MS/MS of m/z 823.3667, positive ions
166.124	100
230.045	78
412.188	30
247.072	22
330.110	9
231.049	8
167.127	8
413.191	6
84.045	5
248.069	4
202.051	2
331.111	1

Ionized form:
[2M+H]+
What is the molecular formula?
C22H25N3O5
Annotate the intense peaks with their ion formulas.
412.188 C22H26N3O5+, 230.045 C12H8NO4+, 166.124 C10H16NO+
Compound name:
N-(1-cyclohexyl-5-oxopyrrolidin-3-yl)-5-(2,3-dihydro-1,4-benzodioxin-6-yl)-1,3-oxazole-4-carboxamide
Proposed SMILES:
O=C(NC1CC(=O)N(C2CCCCC2)C1)c1ncoc1-c1ccc2c(c1)OCCO2
Which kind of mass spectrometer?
Bruker timsTOF Pro 2
Energy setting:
60 eV
CCS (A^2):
280.0
